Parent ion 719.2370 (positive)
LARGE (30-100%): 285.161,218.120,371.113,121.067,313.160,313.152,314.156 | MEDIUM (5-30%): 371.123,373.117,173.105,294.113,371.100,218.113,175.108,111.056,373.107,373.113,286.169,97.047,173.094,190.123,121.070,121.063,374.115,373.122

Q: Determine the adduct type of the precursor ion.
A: [2M+Na]+
Q: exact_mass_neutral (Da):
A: 348.1241
Q: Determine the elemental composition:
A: C18H21ClN2O3
Q: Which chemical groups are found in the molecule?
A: amide; methoxy; benzene ring; pyrrolidine; aryl chloride
Q: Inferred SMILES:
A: COc1ccccc1CC1CCCN1C(=O)Cc1c(C)noc1Cl
Q: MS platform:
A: Bruker timsTOF Pro 2
Q: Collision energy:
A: 60 eV
Q: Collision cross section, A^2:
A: 240.5
